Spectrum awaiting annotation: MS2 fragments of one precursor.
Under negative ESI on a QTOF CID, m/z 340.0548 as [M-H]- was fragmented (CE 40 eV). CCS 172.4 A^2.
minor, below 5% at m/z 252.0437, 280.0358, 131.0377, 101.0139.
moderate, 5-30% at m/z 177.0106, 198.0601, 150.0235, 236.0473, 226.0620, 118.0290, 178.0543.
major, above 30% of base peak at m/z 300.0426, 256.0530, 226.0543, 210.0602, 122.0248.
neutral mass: 341.0623
precursor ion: C14H9F3N3O4-
fragments: 300.0426 C14H7FN3O4-; 256.0530 C13H7FN3O2-; 177.0106 C8H2FN2O2-; 150.0235 C7H3FN2O-; 122.0248 C6H4NO2-
formula: C14H10F3N3O4
rdbe: 10
groups: amide, nitro, benzene ring, pyridine, trifluoromethyl
smiles: O=C(Nc1cccn(CC(F)(F)F)c1=O)c1ccc([N+](=O)[O-])cc1
